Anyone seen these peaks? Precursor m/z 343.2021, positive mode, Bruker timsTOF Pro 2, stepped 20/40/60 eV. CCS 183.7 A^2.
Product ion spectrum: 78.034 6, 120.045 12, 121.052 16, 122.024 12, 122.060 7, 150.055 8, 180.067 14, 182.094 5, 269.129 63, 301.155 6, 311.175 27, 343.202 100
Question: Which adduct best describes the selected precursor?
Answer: [M+H]+
Question: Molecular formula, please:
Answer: C20H26N2O3
Question: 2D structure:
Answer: COCCn1cc(C(=O)N(c2cc(C)ccc2C)C(C)C)ccc1=O
